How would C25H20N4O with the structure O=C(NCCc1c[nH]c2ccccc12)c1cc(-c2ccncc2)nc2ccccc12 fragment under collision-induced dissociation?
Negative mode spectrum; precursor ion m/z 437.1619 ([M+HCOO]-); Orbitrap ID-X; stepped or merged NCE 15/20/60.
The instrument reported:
# dominant (>30%)
41.9980 205.0763 391.1546
# intermediate (5-30%)
44.9976 204.0685
# minor (<5%)
185.0705 223.0871 248.0812
